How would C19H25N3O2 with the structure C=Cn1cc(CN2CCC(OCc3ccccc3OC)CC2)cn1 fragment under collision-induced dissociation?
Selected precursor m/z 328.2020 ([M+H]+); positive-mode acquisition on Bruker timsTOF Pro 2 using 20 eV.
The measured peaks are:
strong (>30%): 107.061 [C6H7N2+] 328.202 [C19H26N3O2+] 121.065 [C8H9O+]
medium (5-30%): 220.134 [C13H18NO2+]
weak (<5%): 82.065 [C5H8N+] 84.081 [C5H10N+] 206.129 [C11H16N3O+] 197.075 91.054 [C7H7+]
Ion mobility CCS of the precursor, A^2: 184.2
